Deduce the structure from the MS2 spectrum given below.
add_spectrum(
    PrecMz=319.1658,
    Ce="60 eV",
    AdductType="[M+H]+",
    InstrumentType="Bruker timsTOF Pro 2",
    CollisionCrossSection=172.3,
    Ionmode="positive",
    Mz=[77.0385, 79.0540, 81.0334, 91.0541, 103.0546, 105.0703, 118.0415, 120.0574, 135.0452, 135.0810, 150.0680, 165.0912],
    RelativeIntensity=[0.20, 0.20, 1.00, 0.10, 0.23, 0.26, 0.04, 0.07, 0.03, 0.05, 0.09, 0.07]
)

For [M+H]+ the neutral molecule weighs 319.1658 - 1.0073 = 318.1585.
Formula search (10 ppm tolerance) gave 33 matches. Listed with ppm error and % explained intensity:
C10H22N8O2S -0.4 ppm, 100%
C17H22N2O4 +1.8 ppm, 99%
C11H23N6O3P +5.0 ppm, 100%
C10H19FN8O3 +6.6 ppm, 100%
Equal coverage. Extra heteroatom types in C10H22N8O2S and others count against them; C17H22N2O4 stands (+1.8 ppm, RDBE 8).
My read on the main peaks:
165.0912 C10H13O2+, loss of C7H10N2O2
150.0680 C9H10O2+, loss of C8H13N2O2
120.0574 C8H8O+, loss of C9H15N2O3
105.0703 C8H9+, loss of C9H14N2O4
103.0546 C8H7+, loss of C9H16N2O4
91.0541 C7H7+, loss of C10H16N2O4; benzyl/tropylium
81.0334 C5H5O+, loss of C12H18N2O3
79.0540 C6H7+, loss of C11H16N2O4
77.0385 C6H5+, loss of C11H18N2O4; phenyl
These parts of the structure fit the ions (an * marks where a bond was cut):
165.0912 *CCc1ccc(OC)cc1OC
150.0680 *Cc1ccc(OC)cc1OC
81.0334 *Cc1ccco1
What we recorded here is 1-[2-(2,4-dimethoxyphenyl)ethyl]-3-[(furan-2-yl)methyl]-3-methylurea, with formula C17H22N2O4 and SMILES COc1ccc(CCNC(=O)N(C)Cc2ccco2)c(OC)c1.
